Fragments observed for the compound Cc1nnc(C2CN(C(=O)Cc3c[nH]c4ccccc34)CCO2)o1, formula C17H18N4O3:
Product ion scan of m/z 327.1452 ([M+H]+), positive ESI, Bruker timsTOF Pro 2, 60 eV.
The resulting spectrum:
peak_mz, INTENSITY, annotation
77.0389, 0.073, C6H5+
85.0401, 0.029, C3H5N2O+
86.0604, 0.041, C4H8NO+
103.0547, 0.155, 
128.0503, 0.036, C9H6N+
130.0660, 1.000, C9H8N+
141.0666, 0.021, C6H9N2O2+
Collision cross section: 173.4
